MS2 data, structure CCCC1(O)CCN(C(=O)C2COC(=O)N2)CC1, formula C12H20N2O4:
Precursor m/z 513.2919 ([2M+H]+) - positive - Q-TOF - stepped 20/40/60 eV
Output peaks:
mz	rel_int	annotation
239.1383	100	C12H19N2O3+
257.1484	84	C12H21N2O4+
109.1017	63	C8H13+
67.0530	7	C5H7+
81.0697	6	C6H9+
131.0465	4	C4H7N2O3+
CCS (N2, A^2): 220.7
